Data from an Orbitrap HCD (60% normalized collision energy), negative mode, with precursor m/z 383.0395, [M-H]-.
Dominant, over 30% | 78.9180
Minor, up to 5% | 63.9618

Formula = C19H17BrN2O2
Precursor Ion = C19H16BrN2O2-
Smiles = O=C(Nc1cc2c3c(c1)CCC(=O)N3CCC2)c1ccccc1Br
